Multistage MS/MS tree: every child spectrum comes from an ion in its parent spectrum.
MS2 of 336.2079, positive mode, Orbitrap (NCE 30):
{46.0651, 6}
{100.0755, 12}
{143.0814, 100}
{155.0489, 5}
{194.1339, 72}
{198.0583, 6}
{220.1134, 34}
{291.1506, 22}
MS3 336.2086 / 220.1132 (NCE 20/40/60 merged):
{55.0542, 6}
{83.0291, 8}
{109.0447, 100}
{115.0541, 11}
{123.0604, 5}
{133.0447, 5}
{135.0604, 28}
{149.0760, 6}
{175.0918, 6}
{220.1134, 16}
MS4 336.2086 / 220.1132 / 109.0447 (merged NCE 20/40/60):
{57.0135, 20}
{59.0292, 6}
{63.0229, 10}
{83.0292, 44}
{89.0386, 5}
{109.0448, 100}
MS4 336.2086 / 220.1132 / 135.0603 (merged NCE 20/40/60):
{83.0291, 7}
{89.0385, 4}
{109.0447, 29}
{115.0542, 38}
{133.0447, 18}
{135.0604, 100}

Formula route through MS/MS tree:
C18H27FN3O2+, minus C5H12N2O gives C13H15FNO+, minus C6H9NO gives C7H6F+
C18H27FN3O2+, minus C5H12N2O gives C13H15FNO+, minus C4H7NO gives C9H8F+
ADDUCT: [M+H]+
FORMULA: C18H26FN3O2
SMILES: CN(C)C(=O)CCNC(=O)N1CCC(Cc2cccc(F)c2)CC1
